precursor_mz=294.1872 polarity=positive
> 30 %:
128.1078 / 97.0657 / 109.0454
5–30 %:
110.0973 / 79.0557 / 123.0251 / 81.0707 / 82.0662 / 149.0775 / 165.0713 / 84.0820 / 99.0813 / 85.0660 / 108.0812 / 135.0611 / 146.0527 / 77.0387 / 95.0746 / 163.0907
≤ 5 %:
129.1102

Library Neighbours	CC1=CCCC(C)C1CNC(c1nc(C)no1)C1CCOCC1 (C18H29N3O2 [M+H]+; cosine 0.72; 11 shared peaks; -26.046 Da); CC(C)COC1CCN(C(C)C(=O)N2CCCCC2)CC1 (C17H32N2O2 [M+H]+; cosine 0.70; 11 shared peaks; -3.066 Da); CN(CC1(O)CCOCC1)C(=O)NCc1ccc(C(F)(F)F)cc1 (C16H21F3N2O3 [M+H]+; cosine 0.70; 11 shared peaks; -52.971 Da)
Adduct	[M+H]+
Formula	C17H24FNO2
Fragments	149.0775 C10H10F+; 128.1078 C7H14NO+; 123.0251 C7H4FO+; 110.0973 C7H12N+; 109.0454 C7H6F+; 97.0657 C6H9O+; 82.0662 C5H8N+; 81.0707 C6H9+
Rdbe	6
Name	{[(2R,3S)-2-(4-fluorophenyl)oxolan-3-yl]methyl}[1-(oxolan-3-yl)ethyl]amine
Smiles	CC(NCC1CCOC1c1ccc(F)cc1)C1CCOC1
Instrument	Bruker timsTOF Pro 2
Collision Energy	40 eV
Ccs	166.5
